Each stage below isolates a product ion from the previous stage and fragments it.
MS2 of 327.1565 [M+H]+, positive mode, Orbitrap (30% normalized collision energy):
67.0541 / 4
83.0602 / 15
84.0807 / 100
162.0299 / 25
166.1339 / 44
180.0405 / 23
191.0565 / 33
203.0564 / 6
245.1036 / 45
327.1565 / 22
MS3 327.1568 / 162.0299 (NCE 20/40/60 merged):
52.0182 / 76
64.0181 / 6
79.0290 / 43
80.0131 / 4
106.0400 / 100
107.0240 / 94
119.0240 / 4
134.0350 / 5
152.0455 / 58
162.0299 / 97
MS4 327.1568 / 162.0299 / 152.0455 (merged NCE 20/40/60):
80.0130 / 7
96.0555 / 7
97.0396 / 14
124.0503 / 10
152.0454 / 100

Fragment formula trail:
C16H19N6O2+, minus C9H15N3 gives C7H4N3O2+
Formula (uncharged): C16H18N6O2
SMILES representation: Cc1cnn(C2CCN(C(=O)c3ccnc4[nH]c(=O)[nH]c34)CC2)c1
